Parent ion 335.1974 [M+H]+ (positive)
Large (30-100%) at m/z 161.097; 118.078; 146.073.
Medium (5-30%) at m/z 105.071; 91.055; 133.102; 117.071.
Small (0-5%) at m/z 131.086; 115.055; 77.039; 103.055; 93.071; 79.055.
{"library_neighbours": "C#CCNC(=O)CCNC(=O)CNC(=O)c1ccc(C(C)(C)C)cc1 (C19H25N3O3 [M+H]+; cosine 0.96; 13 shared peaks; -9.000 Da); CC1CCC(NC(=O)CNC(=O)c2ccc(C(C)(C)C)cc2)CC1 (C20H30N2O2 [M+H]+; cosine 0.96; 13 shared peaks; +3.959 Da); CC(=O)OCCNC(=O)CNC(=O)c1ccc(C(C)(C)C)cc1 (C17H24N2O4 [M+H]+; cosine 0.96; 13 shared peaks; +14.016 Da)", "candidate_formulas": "C18H26N2O4 (+2.6 ppm), C16H31FN2S2 (-3.4 ppm), C18H26F4O (-5.6 ppm), C9H25F3N8S (+7.9 ppm); 29 CHNOPSFCl formulas within 10 ppm", "formula": "C18H26N2O4", "diagnostic_ions": "77.039 = phenyl", "smiles": "CC(C)(C)c1ccc(C(=O)NCC(=O)NCC2OCCCO2)cc1", "instrument": "Bruker timsTOF Pro 2", "collision_energy": "60 eV", "ccs": "193.1"}
